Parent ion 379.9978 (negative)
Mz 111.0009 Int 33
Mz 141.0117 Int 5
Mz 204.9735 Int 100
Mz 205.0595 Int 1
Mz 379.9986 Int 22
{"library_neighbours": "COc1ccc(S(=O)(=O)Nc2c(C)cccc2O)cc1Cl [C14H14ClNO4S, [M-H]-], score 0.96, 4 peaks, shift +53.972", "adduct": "[M-H]-", "neutral_mass": "381.0049", "formula": "C14H11ClF3NO4S", "fragments": "204.9735 C7H6ClO3S-; 141.0117 C7H6ClO-; 111.0009 C6H4Cl-", "smiles": "COc1ccc(S(=O)(=O)Nc2cc(C(F)(F)F)ccc2O)cc1Cl", "instrument": "Bruker timsTOF Pro 2", "collision_energy": "stepped 20/40/60 eV", "ccs": "174.6"}
